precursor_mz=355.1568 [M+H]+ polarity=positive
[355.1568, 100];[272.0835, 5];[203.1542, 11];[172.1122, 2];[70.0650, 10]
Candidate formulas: C20H23N2O2P (-0.5 ppm), C21H23ClN2O (-1.0 ppm), C13H25Cl2FN6 (-1.8 ppm), C11H23F5N4OS (-4.9 ppm); 34 CHNOPSFCl formulas within 5 ppm
Elemental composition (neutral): C21H23ClN2O
What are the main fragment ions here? 272.0835 C16H15ClNO+; 203.1542 C13H19N2+; 70.0650 C4H8N+
Assigned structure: O=C(Cc1ccc(Cl)cc1)N1c2ccc(C)cc2C2CN(C)CCC21
Which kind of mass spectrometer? Orbitrap ID-X
Which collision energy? NCE 20
